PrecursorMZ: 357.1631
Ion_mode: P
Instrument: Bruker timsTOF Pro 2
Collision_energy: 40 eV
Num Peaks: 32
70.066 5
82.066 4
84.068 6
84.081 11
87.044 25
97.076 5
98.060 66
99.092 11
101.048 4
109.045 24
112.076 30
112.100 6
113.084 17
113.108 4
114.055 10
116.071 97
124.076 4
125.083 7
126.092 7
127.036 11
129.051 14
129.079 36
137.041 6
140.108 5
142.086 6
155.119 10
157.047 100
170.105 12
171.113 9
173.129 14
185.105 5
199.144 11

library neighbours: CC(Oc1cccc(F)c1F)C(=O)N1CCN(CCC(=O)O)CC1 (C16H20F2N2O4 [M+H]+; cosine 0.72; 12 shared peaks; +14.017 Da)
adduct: [M+H]+
neutral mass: 356.1548
formula: C17H22F2N2O4
fragments: 157.047 C8H7F2O+, 129.079 C6H11NO2+, 129.051 C7H7F2+, 116.071 C5H10NO2+, 113.084 C6H11NO+, 112.076 C6H10NO+, 98.060 C5H8NO+, 87.044 C4H7O2+
rdbe: 7
smiles: CC(Oc1cccc(F)c1F)C(=O)N1CCN(CCCC(=O)O)CC1
